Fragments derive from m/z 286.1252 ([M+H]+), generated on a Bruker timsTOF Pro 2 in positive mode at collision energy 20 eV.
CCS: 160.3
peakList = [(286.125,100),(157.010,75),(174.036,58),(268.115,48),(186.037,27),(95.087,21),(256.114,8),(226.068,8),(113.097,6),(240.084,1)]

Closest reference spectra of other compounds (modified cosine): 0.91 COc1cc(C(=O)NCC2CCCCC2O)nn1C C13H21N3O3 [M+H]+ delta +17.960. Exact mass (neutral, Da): 285.1176. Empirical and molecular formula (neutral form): C14H17F2NO3. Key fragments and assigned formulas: 268.115 C14H16F2NO2+; 186.037 C8H6F2NO2+; 174.036 C7H6F2NO2+; 157.010 C7H3F2O2+; 95.087 C7H11+. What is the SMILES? O=C(NCCC1CCCCO1)c1c(F)ccc(O)c1F.
